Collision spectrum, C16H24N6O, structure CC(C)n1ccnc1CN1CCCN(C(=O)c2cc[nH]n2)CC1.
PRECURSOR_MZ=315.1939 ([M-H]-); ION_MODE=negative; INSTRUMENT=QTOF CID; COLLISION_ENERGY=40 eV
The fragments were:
30-100%: 93.047, 136.052, 193.108
5-30%: 66.035, 67.029, 110.038, 164.120, 315.194
0-5%: 187.098
